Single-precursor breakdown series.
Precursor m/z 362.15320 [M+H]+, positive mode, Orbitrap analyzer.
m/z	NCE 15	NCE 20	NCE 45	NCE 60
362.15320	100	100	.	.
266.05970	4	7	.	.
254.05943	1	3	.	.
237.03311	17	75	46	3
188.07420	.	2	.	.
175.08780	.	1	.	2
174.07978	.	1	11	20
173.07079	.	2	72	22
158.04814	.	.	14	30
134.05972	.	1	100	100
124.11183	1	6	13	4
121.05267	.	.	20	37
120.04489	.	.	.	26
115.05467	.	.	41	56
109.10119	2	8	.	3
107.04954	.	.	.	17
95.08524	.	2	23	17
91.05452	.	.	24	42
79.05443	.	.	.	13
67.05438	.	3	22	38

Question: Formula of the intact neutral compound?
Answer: C18H23N3O3S
Question: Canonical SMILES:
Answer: c1nn(-c2ccccc2OC)cc1S(=O)(=O)N1CC2(CCCCC2)C1
